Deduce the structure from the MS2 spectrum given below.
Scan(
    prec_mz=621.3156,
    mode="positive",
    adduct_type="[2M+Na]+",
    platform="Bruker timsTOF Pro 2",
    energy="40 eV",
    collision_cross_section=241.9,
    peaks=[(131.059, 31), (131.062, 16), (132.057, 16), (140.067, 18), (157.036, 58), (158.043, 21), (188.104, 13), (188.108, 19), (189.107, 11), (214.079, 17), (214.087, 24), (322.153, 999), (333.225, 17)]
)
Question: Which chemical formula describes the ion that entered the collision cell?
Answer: C34H42N6NaO4+
Question: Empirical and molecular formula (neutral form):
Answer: C17H21N3O2
Question: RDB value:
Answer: 9
Question: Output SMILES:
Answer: CCOc1cccc(C(C)NC(=O)NCc2ccccn2)c1
Question: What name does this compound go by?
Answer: 3-[1-(3-ethoxyphenyl)ethyl]-1-[(pyridin-2-yl)methyl]urea
